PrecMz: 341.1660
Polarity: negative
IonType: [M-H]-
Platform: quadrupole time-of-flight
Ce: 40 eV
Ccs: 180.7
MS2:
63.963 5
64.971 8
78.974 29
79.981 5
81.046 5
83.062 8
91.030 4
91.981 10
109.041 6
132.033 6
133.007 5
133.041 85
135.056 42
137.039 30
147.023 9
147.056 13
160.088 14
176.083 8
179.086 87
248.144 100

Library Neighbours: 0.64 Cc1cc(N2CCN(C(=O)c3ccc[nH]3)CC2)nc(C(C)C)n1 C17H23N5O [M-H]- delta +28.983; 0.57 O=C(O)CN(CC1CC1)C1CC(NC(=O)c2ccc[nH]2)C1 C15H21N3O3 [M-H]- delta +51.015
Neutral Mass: 342.1726
Candidate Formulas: C15H26N4O3S (+2.1 ppm), C16H27N2O4P (+7.1 ppm), C20H26N2OS (-9.7 ppm); 47 CHNOPSFCl formulas within 10 ppm
Formula: C15H26N4O3S
Precursor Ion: C15H25N4O3S-
Fragments: 248.144 C10H22N3O2S-; 179.086 C6H15N2O2S-; 160.088 C9H10N3-; 147.056 C8H7N2O-; 137.039 C3H9N2O2S-; 135.056 C7H7N2O-; 133.041 C7H5N2O-; 78.974 HNO2S-
Groups: amide; sulfonamide; piperazine
Smiles: CCCN(CCC)S(=O)(=O)N1CCN(C(=O)c2ccc[nH]2)CC1
